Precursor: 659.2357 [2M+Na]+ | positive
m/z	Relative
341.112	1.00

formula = C17H14N6O
precursor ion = C34H28N12NaO2+
fragments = 341.112 C17H14N6NaO+
instrument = Bruker timsTOF Pro 2
collision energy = 40 eV
ccs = 241.3
